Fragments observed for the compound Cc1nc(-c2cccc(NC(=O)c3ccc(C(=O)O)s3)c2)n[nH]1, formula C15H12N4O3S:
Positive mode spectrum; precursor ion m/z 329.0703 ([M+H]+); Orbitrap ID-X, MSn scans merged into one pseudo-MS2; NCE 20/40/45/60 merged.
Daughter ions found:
42.0338 6
44.9794 3
57.0447 9
82.9949 10 C4H3S+
90.0337 13 C6H4N+
105.0446 3
110.9898 100 C5H3OS+
132.0556 3
145.0396 7
154.9797 80 C6H3O3S+
158.0712 9 C9H8N3+
160.0505 5
173.0823 3 C9H9N4+
175.0981 3 C9H11N4+
181.0527 6
201.0771 80 C10H9N4O+
285.0804 3 C14H13N4OS+
311.0598 14 C15H11N4O2S+
329.0703 42 C15H13N4O3S+
